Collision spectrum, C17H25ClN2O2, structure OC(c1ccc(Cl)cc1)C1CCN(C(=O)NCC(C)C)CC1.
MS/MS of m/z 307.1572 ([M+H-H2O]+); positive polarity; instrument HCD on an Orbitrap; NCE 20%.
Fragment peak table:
208.089: 100.0 [C12H15ClN+] | 307.158: 19.2 [C17H24ClN2O+] | 73.064: 7.2 [C4H9O+] | 234.068: 5.8 [C13H13ClNO+]
